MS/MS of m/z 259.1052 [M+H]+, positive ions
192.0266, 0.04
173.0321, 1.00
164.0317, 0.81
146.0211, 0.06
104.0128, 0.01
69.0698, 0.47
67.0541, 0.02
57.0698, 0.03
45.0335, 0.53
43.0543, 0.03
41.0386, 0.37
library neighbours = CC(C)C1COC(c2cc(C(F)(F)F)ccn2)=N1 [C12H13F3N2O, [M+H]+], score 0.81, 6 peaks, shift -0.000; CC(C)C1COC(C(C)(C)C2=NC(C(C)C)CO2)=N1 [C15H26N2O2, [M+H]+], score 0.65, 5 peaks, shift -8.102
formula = C12H13F3N2O
fragments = 173.0321 C7H4F3N2+; 146.0211 C6H3F3N+; 69.0698 C5H9+; 45.0335 C2H5O+; 41.0386 C3H5+
smiles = CC(C)C1COC(c2ccc(C(F)(F)F)cn2)=N1
instrument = Orbitrap ID-X
collision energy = 60% (normalized)
